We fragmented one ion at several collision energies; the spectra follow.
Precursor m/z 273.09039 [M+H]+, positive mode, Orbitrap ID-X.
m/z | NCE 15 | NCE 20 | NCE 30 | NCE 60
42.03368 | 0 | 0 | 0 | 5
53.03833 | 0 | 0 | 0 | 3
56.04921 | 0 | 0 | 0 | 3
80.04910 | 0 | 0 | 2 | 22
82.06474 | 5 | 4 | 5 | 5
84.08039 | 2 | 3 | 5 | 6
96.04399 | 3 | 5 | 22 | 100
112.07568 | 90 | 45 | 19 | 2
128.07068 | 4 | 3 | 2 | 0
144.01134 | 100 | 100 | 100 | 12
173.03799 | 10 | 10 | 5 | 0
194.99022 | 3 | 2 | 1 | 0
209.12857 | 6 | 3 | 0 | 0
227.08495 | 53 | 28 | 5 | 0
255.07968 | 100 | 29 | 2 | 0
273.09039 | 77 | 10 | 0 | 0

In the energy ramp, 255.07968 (C11H15N2O3S+) starts as the base peak and 96.04399 (C5H6NO+) ends as it.
{"fragments": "255.07968 C11H15N2O3S+; 227.08495 C10H15N2O2S+; 173.03799 C6H9N2O2S+; 144.01134 C5H6NO2S+; 112.07568 C6H10NO+; 96.04399 C5H6NO+; 80.04910 C5H6N+", "formula": "C11H16N2O4S", "smiles": "O=C(O)C1CCN(S(=O)(=O)c2ccn(C)c2)CC1"}
